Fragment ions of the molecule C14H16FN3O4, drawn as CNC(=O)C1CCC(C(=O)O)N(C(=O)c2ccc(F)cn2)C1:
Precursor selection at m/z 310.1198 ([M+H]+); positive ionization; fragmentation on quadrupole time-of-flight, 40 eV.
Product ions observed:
moderate [5-30%] | 82.066 [C5H8N+],96.082 [C6H10N+],110.061 [C6H8NO+],123.092,128.071 [C6H10NO2+]
intense [>30%] | 96.025 [C5H3FN+],124.020 [C6H3FNO+],124.076
